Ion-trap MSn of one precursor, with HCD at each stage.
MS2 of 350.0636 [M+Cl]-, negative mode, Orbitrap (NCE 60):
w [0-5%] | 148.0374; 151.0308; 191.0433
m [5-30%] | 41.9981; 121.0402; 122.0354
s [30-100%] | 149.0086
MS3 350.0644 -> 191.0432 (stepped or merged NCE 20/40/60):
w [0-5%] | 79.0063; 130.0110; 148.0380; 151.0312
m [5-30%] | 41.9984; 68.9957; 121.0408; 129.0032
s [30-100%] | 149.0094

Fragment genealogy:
C12H12ClF3N5O2- -(C5H6ClN3O)-> C7H6F3N2O-
formula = C12H12F3N5O2
smiles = Cc1cc(NC(=O)C(C)n2nc(C(F)(F)F)ccc2=O)n[nH]1
